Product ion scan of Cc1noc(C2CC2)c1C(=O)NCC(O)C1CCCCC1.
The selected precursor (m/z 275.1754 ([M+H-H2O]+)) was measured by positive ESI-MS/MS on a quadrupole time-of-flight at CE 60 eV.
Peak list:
66.0349/0.23|67.0540/0.72|69.0340/1.00|77.0391/0.16|79.0433/0.05|79.0544/0.34|81.0695/0.44|82.0299/0.29|94.0765/0.06|109.1026/0.08|122.0607/0.11
